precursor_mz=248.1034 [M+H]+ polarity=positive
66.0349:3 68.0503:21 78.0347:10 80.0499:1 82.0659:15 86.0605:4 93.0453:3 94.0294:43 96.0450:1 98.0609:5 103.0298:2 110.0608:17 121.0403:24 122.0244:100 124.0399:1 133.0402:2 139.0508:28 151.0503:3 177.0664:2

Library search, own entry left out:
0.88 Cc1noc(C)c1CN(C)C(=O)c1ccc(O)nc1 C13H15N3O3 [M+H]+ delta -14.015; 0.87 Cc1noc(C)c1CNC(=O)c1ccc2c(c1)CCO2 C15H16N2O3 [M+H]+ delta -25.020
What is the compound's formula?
C12H13N3O3
Putative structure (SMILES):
Cc1noc(C)c1CNC(=O)c1ccc(O)nc1
Which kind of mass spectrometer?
Bruker timsTOF Pro 2
Collision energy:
40 eV
Collision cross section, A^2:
159.7
